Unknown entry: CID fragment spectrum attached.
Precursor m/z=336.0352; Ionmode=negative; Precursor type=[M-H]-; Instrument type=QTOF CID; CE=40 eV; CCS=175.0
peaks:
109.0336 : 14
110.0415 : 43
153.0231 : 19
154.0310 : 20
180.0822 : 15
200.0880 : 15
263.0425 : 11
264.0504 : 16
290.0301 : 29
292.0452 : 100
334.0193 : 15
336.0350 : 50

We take [M-H]-, so the intact neutral weighs 336.0352 + 1.0073 = 337.0425 Da.
A 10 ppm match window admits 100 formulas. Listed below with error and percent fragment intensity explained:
C8H18ClFN3O4PS -1.0 ppm, 93%
C15H12FNO5S +1.3 ppm, 100%
C13H14F3NO2S2 +2.0 ppm, 95%
In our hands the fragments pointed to C15H12FNO5S: +1.3 ppm, RDBE 10.
Taking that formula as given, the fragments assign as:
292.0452 C14H11FNO3S-, loss of carbon dioxide (CO2)
290.0301 C14H9FNO3S-, loss of formic acid (or H2O + CO) (CH2O2)
264.0504 C13H11FNO2S-, loss of C2O3
154.0310 C7H5FNO2-, loss of C8H6O3S
110.0415 C6H5FN-, loss of C9H6O5S
These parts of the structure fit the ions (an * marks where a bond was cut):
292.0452 *c1ccc(NS(=O)(=O)c2ccc3c(c2)COC3)c(F)c1
290.0301 *c1ccc(NS(=O)(=O)c2ccc3c(c2)COC3)c(F)c1
154.0310 *Nc1ccc(C(=O)O)cc1F
110.0415 *Nc1ccc(*)cc1F
Answer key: 4-(1,3-dihydro-2-benzofuran-5-sulfonamido)-3-fluorobenzoic acid (C15H12FNO5S); SMILES O=C(O)c1ccc(NS(=O)(=O)c2ccc3c(c2)COC3)c(F)c1
